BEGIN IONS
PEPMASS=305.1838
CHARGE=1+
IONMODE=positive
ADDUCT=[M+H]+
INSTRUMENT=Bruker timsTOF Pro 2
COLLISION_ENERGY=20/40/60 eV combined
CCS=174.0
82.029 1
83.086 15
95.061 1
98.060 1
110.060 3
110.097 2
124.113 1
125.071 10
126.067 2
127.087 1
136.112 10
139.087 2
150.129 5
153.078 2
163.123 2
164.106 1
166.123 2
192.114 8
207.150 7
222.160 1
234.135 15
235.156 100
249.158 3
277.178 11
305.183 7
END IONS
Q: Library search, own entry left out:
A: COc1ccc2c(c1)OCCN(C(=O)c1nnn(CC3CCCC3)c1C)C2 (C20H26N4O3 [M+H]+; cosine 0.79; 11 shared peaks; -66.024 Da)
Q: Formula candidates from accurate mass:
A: C13H20N8O (+1.7 ppm), C10H21FN8O2 (-2.1 ppm), C11H25N6O2P (-3.7 ppm), C12H24N4O5 (+6.1 ppm), C17H24N2O3 (-7.1 ppm); 15 CHNOPSFCl formulas within 10 ppm
Q: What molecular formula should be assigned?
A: C13H20N8O
Q: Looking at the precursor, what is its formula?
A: C13H21N8O+
Q: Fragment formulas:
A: 249.158 C10H17N8+, 235.156 C12H19N4O+, 192.114 C10H14N3O+, 83.086 C6H11+
Q: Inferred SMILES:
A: Cc1c(C(=O)NCCn2ncnn2)nnn1CC1CCCC1
Q: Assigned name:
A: 1-(cyclopentylmethyl)-5-methyl-N-[2-(2H-1,2,3,4-tetrazol-2-yl)ethyl]-1H-1,2,3-triazole-4-carboxamide
